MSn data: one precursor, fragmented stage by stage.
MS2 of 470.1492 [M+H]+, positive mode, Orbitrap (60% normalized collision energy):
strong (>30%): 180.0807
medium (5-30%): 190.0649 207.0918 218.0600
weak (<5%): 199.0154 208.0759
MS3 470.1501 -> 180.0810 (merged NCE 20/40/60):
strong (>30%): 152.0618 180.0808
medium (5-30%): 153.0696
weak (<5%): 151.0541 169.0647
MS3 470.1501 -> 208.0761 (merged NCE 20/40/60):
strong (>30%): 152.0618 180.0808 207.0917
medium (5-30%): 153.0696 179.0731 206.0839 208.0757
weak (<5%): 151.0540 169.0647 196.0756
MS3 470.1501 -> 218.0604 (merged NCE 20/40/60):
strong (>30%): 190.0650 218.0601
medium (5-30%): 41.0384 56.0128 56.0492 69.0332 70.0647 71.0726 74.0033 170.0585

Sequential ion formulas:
C22H21F5N3O3+ -(C9H11F5N2O3)-> C13H10N+
C22H21F5N3O3+ -(C8H11F5N2O2)-> C14H10NO+
C22H21F5N3O3+ -(C7H13F5N2O2)-> C15H8NO+
{"formula": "C22H20F5N3O3", "class": "Benzazepines / Dibenzazepines", "smiles": "CC(C)(C(=O)NCC(F)(F)C(F)(F)F)C(=O)NC1C(=O)Nc2ccccc2-c2ccccc21"}
